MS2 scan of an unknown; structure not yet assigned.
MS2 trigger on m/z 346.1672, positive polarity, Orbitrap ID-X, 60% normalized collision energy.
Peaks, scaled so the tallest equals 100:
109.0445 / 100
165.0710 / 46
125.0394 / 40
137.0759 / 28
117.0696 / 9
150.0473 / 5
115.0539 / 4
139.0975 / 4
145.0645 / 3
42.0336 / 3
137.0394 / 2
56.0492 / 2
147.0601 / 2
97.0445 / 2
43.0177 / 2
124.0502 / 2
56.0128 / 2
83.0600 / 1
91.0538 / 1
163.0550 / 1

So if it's [M+H]+, the molecule itself is 346.1672 - 1.0073 = 345.1599 Da.
5 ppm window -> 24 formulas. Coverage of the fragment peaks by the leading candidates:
C17H20FN5O2 -0.5 ppm, 100%
C17H28FNOS2 +0.8 ppm, 93%
C16H24FNO6 +3.4 ppm, 93%
C14H21F2N5O3 -3.8 ppm, 100%
No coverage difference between C17H20FN5O2 and C14H21F2N5O3 was observed; formula = C17H20FN5O2 (-0.5 ppm, RDBE 10).
Fragment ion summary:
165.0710 C10H10FO+, loss of C7H11N5O
137.0759 C9H10F+, loss of C8H11N5O2
125.0394 C7H6FO+, loss of C10H15N5O
117.0696 C9H9+, loss of C8H12FN5O2
109.0445 C7H6F+, loss of C10H15N5O2; fluorobenzyl
Assign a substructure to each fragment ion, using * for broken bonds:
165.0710 *C1CCCOc2cc(F)ccc21
125.0394 *COc1cc(F)ccc1*
With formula C17H20FN5O2, the structure that explains the spectrum is Cc1nc2n(n1)CCN(C(=O)NC1CCCOc3cc(F)ccc31)C2.
